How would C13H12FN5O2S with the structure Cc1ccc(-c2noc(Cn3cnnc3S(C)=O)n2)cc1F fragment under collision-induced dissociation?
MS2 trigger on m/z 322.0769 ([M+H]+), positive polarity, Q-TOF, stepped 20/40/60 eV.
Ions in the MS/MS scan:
30-100%: m/z 163.067 [C9H8FN2+], 109.045 [C7H6F+], 322.078 [C13H13FN5O2S+]
5-30%: m/z 307.054 [C12H10FN5O2S+], 102.997, 276.072 [C12H11FN5S+], 172.018, 83.030, 144.023 [C4H6N3OS+], 151.067 [C8H8FN2+], 130.008 [C3H4N3OS+], 304.067 [C13H11FN5OS+]
0-5%: m/z 136.055, 149.052 [C8H6FN2+], 217.089, 150.063
